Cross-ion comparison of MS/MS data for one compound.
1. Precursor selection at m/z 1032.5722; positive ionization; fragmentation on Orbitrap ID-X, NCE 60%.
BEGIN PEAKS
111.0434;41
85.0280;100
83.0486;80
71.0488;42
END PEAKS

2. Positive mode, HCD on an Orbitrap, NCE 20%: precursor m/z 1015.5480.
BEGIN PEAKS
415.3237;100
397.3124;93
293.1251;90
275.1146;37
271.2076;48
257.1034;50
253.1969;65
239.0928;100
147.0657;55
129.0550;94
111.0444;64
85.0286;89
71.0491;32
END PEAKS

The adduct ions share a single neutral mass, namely 1014.5384 from 1032.5722 as [M+NH4]+; 1014.5407 from 1015.5480 as [M+H]+.
1. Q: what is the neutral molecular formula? C51H82O20
2. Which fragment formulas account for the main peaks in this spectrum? from the [M+H]+ precursor, 415.3237 C27H43O3+; 397.3124 C27H41O2+; 293.1251 C12H21O8+; 129.0550 C6H9O3+; 85.0286 C4H5O2+
3. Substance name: Formosanin C
4. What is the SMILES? CC1CCC2(OC1)OC1CC3C4CC=C5CC(OC6OC(CO)C(OC7OC(C)C(OC8OC(C)C(O)C(O)C8O)C(O)C7O)C(O)C6OC6OC(C)C(O)C(O)C6O)CCC5(C)C4CCC3(C)C1C2C
